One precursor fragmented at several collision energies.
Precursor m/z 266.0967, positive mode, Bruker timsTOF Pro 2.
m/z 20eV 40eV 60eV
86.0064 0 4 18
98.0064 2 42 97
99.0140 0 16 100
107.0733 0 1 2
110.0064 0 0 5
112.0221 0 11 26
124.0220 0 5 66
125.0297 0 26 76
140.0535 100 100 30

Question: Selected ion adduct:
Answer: [M+H]+
Question: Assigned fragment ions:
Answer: 140.0535 C7H10NS+, 125.0297 C6H7NS+, 124.0220 C6H6NS+, 112.0221 C5H6NS+, 86.0064 C3H4NS+
Question: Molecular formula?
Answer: C12H15N3O2S
Question: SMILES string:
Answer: CCC(C)(NC(=O)c1cc(C)no1)c1nccs1
